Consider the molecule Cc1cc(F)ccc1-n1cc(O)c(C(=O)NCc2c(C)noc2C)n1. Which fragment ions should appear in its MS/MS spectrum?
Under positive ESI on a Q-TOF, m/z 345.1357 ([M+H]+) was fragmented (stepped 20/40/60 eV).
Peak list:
           n     Peak m/z    Intensity        label
---------------------------------------------------
           1      68.0496          224       C4H6N+
           2      82.0655           30       C5H8N+
           3      98.0606           40      C5H8NO+
           4     109.0452          136       C7H6F+
           5     110.0605          727      C6H8NO+
           6     135.0484           50
           7     136.0562          206
           8     219.0571          999  C11H8FN2O2+
           9     236.0834          121 C11H11FN3O2+
          10     248.0833          150 C12H11FN3O2+
          11     345.1369          164 C17H18FN4O3+
Collision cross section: 189.4
